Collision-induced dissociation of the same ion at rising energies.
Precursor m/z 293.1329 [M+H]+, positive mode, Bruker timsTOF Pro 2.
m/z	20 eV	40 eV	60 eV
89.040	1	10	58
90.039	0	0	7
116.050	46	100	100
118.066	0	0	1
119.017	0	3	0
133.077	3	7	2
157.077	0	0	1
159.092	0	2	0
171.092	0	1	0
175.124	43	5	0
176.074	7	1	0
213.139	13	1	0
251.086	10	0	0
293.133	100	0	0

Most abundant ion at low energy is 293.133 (C15H21N2O2S+); at high energy it is 116.050 (C8H6N+).
1. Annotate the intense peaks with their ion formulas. 251.086 C12H15N2O2S+, 213.139 C14H17N2+, 175.124 C11H15N2+, 116.050 C8H6N+, 89.040 C7H5+
2. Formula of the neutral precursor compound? C15H20N2O2S
3. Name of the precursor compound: 2-{[(1,1-dioxo-1lambda6-thiolan-3-yl)(propyl)amino]methyl}benzonitrile
4. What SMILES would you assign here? N#Cc1ccccc1CN(CCC)C1CCS(=O)(=O)C1
